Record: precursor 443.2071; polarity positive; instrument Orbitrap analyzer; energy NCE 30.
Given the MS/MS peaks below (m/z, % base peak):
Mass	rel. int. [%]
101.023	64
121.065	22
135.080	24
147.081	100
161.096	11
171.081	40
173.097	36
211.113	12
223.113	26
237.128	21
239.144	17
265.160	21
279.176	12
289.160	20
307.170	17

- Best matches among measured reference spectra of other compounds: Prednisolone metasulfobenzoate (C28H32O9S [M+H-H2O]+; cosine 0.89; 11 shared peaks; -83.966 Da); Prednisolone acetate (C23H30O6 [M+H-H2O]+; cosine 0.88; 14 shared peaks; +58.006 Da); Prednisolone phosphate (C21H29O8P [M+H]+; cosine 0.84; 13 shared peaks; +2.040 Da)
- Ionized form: [M+H-H2O]+
- Suggest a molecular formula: C25H32O8
- Major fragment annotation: 265.160 C19H21O+; 223.113 C16H15O+; 173.097 C12H13O+; 171.081 C12H11O+; 147.081 C10H11O+; 135.080 C9H11O+; 121.065 C8H9O+; 101.023 C4H5O3+
- Which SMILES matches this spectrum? CC12C=CC(=O)C=C1CCC1C2C(O)CC2(C)C1CCC2(O)C(=O)COC(=O)CCC(=O)O
- Record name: Prednisolone hemisuccinate
